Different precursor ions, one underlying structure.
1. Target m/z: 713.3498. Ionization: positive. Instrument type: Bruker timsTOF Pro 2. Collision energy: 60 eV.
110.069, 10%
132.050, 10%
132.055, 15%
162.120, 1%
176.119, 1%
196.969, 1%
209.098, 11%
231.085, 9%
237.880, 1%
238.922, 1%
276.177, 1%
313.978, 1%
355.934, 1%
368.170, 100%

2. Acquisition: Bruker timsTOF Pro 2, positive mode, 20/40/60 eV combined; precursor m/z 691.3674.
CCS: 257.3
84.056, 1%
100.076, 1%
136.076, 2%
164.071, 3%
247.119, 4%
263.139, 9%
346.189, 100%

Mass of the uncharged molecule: 345.1803 from 713.3498 as [2M+Na]+; 345.1801 from 691.3674 as [2M+H]+.
- Provide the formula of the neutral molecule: C17H23N5O3
- Which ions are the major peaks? from the [2M+Na]+ precursor, 368.170 C17H23N5NaO3+, 132.055 C7H6N3+
- Best-matching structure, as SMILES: n1ncn(C)c1C1CC(OC)CN1C(=O)c1noc2c1CCCCC2
